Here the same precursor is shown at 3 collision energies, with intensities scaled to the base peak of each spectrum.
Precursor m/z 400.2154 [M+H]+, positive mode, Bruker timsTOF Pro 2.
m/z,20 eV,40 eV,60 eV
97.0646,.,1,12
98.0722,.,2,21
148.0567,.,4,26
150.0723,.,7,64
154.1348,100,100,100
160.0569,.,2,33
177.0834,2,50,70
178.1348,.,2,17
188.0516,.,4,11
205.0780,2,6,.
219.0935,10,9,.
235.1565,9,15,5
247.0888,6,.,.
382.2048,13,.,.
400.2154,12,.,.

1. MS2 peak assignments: 382.2048 C21H25FN5O+, 188.0516 C11H7FNO+, 177.0834 C10H10FN2+, 160.0569 C10H7FN+, 154.1348 C8H16N3+, 150.0723 C9H9FN+, 148.0567 C9H7FN+, 98.0722 C4H8N3+
2. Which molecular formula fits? C21H26FN5O2
3. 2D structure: CC(=O)NC(Cc1c[nH]c2cc(F)ccc12)C(=O)Nc1cc(CC(C)(C)C)[nH]n1
4. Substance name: N-[3-(2,2-dimethylpropyl)-1H-pyrazol-5-yl]-2-acetamido-3-(6-fluoro-1H-indol-3-yl)propanamide
